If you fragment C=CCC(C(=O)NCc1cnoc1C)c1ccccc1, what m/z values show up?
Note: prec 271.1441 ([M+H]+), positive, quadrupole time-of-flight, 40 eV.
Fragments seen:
{173.0597, 39}, {143.0737, 5} (C10H9N+), {134.0616, 7} (C8H8NO+), {132.0943, 5} (C10H12+), {131.0862, 60} (C10H11+), {130.0420, 15} (C9H6O+), {129.0693, 4} (C10H9+), {119.0729, 3} (C8H9N+), {118.0639, 3} (C8H8N+), {117.0696, 3} (C9H9+), {116.0622, 8} (C9H8+), {115.0544, 7} (C9H7+), {106.0655, 16} (C7H8N+), {102.0480, 6} (C8H6+), {96.0440, 8} (C5H6NO+), {91.0547, 100} (C7H7+)
